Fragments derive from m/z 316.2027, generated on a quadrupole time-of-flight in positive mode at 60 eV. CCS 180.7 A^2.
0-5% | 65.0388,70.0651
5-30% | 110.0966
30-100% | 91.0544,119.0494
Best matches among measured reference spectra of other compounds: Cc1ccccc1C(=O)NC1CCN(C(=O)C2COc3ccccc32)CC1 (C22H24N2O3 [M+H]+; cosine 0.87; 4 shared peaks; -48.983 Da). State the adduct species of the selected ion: [M+H]+. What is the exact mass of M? 315.1947. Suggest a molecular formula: C18H25N3O2. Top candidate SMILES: Cc1ccccc1C(=O)N1CCC(N2CCCC2C(N)=O)CC1.
